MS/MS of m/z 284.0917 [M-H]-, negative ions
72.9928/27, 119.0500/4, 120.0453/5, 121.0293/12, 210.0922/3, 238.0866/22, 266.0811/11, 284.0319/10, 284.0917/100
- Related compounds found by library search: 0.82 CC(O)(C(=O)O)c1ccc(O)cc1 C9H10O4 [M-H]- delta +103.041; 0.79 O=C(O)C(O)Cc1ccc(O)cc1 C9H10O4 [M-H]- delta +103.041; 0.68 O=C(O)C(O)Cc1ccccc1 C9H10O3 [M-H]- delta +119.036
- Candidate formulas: C11H15F4NO3 (+0.6 ppm), C17H16FNS (+0.8 ppm), C16H15NO4 (-4.0 ppm), C8H17ClFN5O3 (-5.0 ppm); 18 CHNOPSFCl formulas within 5 ppm
- Predicted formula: C16H15NO4
- Which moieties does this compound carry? carboxylic acid, amide, alcohol, benzene ring
- Proposed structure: O=C(NC(c1ccccc1)C(O)C(=O)O)c1ccccc1
- Instrument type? Orbitrap ID-X
- Collision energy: NCE 20%
